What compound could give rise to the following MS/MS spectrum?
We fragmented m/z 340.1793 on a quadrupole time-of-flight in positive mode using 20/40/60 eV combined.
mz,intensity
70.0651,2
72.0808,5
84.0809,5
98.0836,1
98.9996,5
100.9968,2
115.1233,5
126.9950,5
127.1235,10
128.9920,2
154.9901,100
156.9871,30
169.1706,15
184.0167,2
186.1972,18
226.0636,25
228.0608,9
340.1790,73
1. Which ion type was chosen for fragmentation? [M+H]+
2. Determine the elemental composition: C17H26ClN3O2
3. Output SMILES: CCN1CCN(CC(C)CNC(=O)c2ccc(Cl)cc2O)CC1
